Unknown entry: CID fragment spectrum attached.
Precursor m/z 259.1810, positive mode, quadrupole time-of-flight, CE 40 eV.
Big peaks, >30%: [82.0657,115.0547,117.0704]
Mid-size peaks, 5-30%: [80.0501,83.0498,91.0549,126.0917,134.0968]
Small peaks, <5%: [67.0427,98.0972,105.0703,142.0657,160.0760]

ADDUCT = [M+H]+
FORMULA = C16H22N2O
SMILES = O=C(CC1CCNCC1)NCC1Cc2ccccc21
NAME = N-({bicyclo[4.2.0]octa-1,3,5-trien-7-yl}methyl)-2-(piperidin-4-yl)acetamide
